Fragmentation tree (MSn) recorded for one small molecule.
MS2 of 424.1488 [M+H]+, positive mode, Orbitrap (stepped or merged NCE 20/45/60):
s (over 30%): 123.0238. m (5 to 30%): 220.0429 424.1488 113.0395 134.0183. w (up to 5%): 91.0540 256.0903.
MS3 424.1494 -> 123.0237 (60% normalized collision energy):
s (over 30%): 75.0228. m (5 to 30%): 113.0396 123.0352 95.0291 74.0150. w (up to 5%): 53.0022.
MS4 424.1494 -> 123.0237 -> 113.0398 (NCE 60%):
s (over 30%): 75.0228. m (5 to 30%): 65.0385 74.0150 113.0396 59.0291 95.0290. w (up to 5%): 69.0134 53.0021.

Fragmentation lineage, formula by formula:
C23H23FN3O2S+ -(C16H19N3OS)-> C7H4FO+
Formula: C23H22FN3O2S
Smiles: O=C(c1ccc(F)cc1)N1CCCN(C(=O)c2csc(Cc3ccccc3)n2)CC1
